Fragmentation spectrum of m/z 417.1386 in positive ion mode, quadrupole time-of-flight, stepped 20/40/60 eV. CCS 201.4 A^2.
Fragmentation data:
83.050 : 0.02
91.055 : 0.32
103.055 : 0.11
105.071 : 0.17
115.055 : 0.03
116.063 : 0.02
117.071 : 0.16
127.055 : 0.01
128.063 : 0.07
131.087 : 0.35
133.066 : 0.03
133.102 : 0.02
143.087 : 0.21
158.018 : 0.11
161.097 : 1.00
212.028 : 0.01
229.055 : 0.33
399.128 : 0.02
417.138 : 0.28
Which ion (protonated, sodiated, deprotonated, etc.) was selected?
[M+H]+
Predicted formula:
C22H22ClFN2O3
Enter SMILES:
O=C1C(NC(=O)C2(c3ccccc3)CCOCC2)CCN1c1ccc(F)c(Cl)c1
Known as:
N-[1-(3-chloro-4-fluorophenyl)-2-oxopyrrolidin-3-yl]-4-phenyloxane-4-carboxamide
